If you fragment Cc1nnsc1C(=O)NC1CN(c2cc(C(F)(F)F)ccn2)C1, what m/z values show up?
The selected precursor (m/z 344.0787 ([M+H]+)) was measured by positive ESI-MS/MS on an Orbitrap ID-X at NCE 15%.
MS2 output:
30-100%: [154.032 235.051 316.072]
5-30%: [73.010 187.048 201.063 244.069 344.079]
